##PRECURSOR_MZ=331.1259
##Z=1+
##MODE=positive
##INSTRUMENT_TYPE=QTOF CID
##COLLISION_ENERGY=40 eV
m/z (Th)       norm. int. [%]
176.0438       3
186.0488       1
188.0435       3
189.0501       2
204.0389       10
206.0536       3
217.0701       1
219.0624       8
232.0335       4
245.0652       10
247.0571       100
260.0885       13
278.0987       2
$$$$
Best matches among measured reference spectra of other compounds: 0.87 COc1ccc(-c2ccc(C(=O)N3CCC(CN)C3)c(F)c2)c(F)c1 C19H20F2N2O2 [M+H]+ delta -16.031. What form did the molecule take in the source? [M+H]+. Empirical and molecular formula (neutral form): C18H16F2N2O2. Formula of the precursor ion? C18H17F2N2O2+. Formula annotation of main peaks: 260.0885 C15H12F2NO+, 247.0571 C14H9F2O2+, 245.0652 C14H9F2NO+. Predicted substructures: amide; methoxy; nitrile; benzene ring; aryl fluoride. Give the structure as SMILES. COc1ccc(-c2ccc(C(=O)N(C)CCC#N)c(F)c2)c(F)c1.
